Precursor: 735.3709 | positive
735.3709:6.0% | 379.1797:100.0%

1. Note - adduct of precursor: [2M+Na]+
2. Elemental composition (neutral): C21H25FN2O2
3. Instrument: Bruker timsTOF Pro 2
4. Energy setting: 20 eV
5. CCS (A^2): 269.2
